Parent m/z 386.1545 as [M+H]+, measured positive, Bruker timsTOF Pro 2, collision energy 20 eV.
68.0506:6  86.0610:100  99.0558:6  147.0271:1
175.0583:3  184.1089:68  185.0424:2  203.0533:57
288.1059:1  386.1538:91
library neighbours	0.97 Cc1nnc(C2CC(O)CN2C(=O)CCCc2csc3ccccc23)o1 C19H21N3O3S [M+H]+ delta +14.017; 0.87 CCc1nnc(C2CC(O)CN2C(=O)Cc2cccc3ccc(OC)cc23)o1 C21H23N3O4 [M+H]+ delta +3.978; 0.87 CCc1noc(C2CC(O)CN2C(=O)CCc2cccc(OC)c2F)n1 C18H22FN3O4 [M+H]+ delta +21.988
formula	C20H23N3O3S
fragments	203.0533 C12H11OS+, 184.1089 C8H14N3O2+, 175.0583 C11H11S+, 99.0558 C4H7N2O+, 86.0610 C4H8NO+, 68.0506 C4H6N+
smiles	CCc1nnc(C2CC(O)CN2C(=O)CCCc2csc3ccccc23)o1
